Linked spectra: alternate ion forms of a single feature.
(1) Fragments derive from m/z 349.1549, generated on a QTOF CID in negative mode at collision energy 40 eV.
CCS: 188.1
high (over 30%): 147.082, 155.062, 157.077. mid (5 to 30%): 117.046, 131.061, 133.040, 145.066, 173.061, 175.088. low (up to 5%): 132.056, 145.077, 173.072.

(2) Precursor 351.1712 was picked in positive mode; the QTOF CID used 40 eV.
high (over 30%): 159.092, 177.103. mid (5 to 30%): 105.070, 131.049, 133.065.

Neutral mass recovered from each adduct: 350.1622 from 349.1549 as [M-H]-, 350.1639 from 351.1712 as [M+H]+.
Q: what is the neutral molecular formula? C21H22N2O3
Can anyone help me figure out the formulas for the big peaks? from the [M-H]- precursor, 157.077 C10H9N2-, 155.062 C10H7N2-, 147.082 C10H11O-, 131.061 C8H7N2-, 117.046 C7H5N2-
Which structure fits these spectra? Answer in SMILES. O=C(CC1CCOc2ccccc21)Nc1ccccc1N1CCCC1=O
